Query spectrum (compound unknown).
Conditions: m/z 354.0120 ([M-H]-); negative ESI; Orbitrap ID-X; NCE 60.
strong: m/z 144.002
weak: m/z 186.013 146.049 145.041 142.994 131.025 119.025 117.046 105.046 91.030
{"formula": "C14H11ClFN3O3S", "name": "N-(3-CHLORO-4-FLUOROPHENYL)-2-METHYL-5-(1H-PYRAZOL-5-YL)FURAN-3-SULFONAMIDE", "smiles": "c1(NS(=O)(=O)c2cc(-c3ccn[nH]3)oc2C)ccc(F)c(Cl)c1"}
